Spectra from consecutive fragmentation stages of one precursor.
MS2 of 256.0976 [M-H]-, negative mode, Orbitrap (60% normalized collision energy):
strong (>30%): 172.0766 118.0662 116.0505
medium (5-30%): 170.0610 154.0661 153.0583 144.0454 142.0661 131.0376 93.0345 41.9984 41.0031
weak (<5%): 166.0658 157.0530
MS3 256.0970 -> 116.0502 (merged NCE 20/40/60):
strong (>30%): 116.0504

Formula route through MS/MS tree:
C15H14NO3- -(C7H8O3)-> C8H6N-
- Best-fit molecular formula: C15H15NO3
- Report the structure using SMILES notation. O=C(O)C1CN(C(=O)C2CC23CC3)c2ccccc21
- Identify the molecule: 1-{spiro[2.2]pentane-1-carbonyl}-2,3-dihydro-1H-indole-3-carboxylic acid
